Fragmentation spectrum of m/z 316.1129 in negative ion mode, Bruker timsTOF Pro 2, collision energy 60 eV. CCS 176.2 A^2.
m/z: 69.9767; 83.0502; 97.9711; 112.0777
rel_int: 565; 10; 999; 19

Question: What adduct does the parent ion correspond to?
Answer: [M-H]-
Question: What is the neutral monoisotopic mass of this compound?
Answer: 317.1198
Question: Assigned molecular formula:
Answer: C16H19N3O2S
Question: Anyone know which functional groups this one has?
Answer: alcohol; urea; benzene ring; piperidine
Question: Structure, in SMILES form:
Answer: O=C(Nc1csnc1-c1ccccc1)N1CCC(CO)CC1
